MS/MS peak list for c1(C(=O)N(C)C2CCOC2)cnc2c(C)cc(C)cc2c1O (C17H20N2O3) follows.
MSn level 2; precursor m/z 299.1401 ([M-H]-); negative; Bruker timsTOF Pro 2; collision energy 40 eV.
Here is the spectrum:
143.074 (rel. 7) C10H9N-
156.082 (rel. 5) C11H10N-
170.061 (rel. 4) C11H8NO-
171.069 (rel. 70) C11H9NO-
172.076 (rel. 100) C11H10NO-
181.077 (rel. 12) C12H9N2-
185.084 (rel. 5) C12H11NO-
197.072 (rel. 7) C12H9N2O-
199.064 (rel. 6) C12H9NO2-
200.072 (rel. 4) C12H10NO2-
210.080 (rel. 7) C13H10N2O-
211.087 (rel. 9) C13H11N2O-
212.108 (rel. 20)
214.087 (rel. 2) C13H12NO2-
229.098 (rel. 64) C13H13N2O2-
236.095 (rel. 3) C15H12N2O-
239.082 (rel. 3) C14H11N2O2-
251.119 (rel. 6) C16H15N2O-
269.129 (rel. 34) C16H17N2O2-
299.139 (rel. 40) C17H19N2O3-
